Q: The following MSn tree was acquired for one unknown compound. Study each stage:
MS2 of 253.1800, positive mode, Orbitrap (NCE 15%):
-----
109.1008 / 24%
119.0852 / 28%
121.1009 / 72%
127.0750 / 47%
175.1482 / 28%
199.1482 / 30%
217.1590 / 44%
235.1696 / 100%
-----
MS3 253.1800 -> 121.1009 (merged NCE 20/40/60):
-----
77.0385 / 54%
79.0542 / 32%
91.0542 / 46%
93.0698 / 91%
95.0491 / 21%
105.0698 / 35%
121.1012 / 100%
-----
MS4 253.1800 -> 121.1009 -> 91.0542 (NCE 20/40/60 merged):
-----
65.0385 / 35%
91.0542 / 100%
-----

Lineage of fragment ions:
C15H25O3+ -(C6H12O3)-> C9H13+ -(C2H6)-> C7H7+
Adduct: [M+H]+
Formula: C15H24O3
Smiles: C=C(C=CC(CCC(=O)O)C(C)C)CCC(C)=O
